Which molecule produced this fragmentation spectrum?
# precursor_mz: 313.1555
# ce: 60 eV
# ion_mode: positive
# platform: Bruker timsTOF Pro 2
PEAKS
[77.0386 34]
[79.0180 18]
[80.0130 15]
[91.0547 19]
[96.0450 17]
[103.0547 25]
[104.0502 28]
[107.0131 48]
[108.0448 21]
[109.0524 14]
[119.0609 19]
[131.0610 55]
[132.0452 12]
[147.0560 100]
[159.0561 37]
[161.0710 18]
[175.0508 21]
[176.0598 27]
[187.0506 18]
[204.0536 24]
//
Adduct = [M+H]+
Formula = C18H20N2O3
Smiles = O=c1ccc(-c2ccc3c(c2)OCCCO3)nn1CC1CCC1
Name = 2-(cyclobutylmethyl)-6-(3,4-dihydro-2H-1,5-benzodioxepin-7-yl)-2,3-dihydropyridazin-3-one
